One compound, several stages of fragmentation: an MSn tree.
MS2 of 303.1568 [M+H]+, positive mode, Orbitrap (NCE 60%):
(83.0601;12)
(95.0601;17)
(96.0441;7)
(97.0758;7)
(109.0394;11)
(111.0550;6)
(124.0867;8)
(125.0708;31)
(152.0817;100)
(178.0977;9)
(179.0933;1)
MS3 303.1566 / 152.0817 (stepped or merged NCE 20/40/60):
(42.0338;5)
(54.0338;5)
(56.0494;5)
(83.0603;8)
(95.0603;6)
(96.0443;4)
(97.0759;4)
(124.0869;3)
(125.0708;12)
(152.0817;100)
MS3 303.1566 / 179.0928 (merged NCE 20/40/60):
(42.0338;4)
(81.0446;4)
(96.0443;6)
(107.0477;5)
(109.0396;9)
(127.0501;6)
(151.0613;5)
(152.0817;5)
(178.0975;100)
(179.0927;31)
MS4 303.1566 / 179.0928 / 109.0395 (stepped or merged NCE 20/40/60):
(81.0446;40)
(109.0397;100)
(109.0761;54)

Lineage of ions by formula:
C14H19N6O2+, minus C7H9N3O gives C7H10N3O+
C14H19N6O2+, minus C6H8N2O gives C8H11N4O+, minus C3H6N2 gives C5H5N2O+
1. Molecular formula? C14H18N6O2
2. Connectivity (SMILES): COc1ccnc(N2CCN(c3nccn(C)c3=O)CC2)n1
